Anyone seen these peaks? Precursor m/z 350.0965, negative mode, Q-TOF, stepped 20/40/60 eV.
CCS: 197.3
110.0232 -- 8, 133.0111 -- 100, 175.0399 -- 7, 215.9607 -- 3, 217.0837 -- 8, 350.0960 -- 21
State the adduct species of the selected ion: [M-H]-
Molecular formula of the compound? C19H17N3O2S
Looking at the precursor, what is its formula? C19H16N3O2S-
Formula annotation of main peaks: 133.0111 C8H5S-, 110.0232 C5H4NO2-
Q: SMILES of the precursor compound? O=C(NC1CCCN(c2cccnc2)C1=O)c1cc2ccccc2s1
